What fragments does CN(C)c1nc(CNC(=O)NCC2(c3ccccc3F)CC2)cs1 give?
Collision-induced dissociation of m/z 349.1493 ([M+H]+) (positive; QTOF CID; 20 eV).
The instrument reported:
strong (>30%): 141.0486 158.0752 184.0546 349.1495
medium (5-30%): 149.0762 160.0708 166.1033 186.0514
Collision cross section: 176.8
